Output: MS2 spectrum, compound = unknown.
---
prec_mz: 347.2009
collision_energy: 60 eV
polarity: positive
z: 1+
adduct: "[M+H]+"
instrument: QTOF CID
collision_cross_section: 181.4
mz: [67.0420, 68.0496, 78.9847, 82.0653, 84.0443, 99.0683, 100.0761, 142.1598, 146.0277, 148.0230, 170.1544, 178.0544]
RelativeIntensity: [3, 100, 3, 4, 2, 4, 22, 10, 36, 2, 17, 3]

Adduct [M+H]+ -> M = 347.2009 - 1.0073 = 346.1936 Da
Of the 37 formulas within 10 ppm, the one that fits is C16H30N2O4S (+2.9 ppm, RDBE 3).
Main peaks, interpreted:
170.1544 C10H20NO+, loss of C6H11NO3S
146.0277 C5H8NO2S+, loss of C11H23NO2
142.1598 C9H20N+, loss of C7H11NO4S
100.0761 C5H10NO+, loss of C11H21NO3S
99.0683 C5H9NO+, loss of C11H22NO3S
82.0653 C5H8N+, loss of C11H23NO4S
68.0496 C4H6N+, loss of C12H25NO4S
Structure: COC1CC(C(=O)N2CCCC(C(C)(C)C)C2)N(S(C)(=O)=O)C1 (C16H30N2O4S).
